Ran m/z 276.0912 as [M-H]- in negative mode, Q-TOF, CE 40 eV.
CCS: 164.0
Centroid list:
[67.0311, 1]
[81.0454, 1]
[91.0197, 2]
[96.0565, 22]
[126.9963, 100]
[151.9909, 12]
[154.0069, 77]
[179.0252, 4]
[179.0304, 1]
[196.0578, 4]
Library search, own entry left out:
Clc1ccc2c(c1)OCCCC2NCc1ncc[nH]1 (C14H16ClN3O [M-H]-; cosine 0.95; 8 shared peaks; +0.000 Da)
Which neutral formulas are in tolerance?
C14H16ClN3O (+1.0 ppm), C8H17F2NO7 (+4.2 ppm), C11H16FNO6 (+8.3 ppm), C9H18F3NO3S (+9.1 ppm), C15H19NS2 (+9.3 ppm); 26 CHNOPSFCl formulas within 10 ppm
Which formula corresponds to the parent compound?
C14H16ClN3O
Assign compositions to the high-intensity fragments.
154.0069 C7H5ClNO-, 151.9909 C7H3ClNO-, 126.9963 C6H4ClO-, 96.0565 C4H6N3-
Output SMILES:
Clc1cccc2c1OCCCC2NCc1ncc[nH]1
Identify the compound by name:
9-chloro-N-[(1H-imidazol-2-yl)methyl]-2,3,4,5-tetrahydro-1-benzoxepin-5-amine
